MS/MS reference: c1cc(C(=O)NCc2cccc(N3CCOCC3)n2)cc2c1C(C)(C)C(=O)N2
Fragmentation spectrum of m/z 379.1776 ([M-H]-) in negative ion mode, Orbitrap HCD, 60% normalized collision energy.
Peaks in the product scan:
strong (>30%): 363.1460 41.9981 145.0528 144.0451 160.0764 364.1537 159.0685 187.0507 94.0294 121.0401
